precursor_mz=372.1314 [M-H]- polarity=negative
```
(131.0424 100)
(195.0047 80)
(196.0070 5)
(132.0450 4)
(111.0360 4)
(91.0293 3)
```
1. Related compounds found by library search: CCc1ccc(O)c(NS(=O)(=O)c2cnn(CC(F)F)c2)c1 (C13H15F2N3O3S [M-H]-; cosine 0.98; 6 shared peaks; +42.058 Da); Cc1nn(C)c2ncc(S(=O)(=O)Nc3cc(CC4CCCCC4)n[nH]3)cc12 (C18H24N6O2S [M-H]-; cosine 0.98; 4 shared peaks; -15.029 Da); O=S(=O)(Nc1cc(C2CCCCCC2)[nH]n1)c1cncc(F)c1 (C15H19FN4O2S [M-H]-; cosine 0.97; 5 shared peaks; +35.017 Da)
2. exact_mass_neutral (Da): 373.1384
3. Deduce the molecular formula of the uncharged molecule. C15H21F2N5O2S
4. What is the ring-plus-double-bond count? 7
5. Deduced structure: O=S(=O)(Nc1cc(C2CCCCCC2)[nH]n1)c1cnn(CC(F)F)c1
6. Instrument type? Bruker timsTOF Pro 2
7. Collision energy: 40 eV
8. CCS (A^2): 200.5
